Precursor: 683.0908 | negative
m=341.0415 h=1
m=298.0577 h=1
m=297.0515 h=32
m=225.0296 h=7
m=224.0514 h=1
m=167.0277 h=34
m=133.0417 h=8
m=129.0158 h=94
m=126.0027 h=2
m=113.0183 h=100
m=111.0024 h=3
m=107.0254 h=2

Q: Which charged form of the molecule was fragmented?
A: [2M-H]-
Q: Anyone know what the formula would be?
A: C14H12F2N2O4S
Q: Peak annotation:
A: 297.0515 C13H11F2N2O2S-, 129.0158 C6H3F2O-, 113.0183 C4H5N2S-
Q: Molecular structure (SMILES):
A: CC(Oc1ccc(F)c(F)c1)C(=O)NCc1nc(C(=O)O)cs1
Q: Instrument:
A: Bruker timsTOF Pro 2
Q: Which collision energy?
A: 60 eV
Q: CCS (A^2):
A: 243.1
